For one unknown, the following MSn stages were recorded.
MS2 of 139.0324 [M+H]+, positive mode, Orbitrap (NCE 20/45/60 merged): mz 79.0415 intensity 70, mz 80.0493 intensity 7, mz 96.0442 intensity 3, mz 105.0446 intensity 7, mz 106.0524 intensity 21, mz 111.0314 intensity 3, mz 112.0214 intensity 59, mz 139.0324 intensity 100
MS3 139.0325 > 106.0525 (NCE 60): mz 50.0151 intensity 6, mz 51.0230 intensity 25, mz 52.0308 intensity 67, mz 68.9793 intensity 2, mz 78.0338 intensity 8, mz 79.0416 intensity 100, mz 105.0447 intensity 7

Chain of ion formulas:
C6H7N2S+ -(HS)-> C6H6N2+
{"formula": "C6H6N2S", "class": "Organoheterocyclic compounds / Pyridines and derivatives", "smiles": "NC(=S)c1ccncc1", "name": "Thioisonicotinamide"}
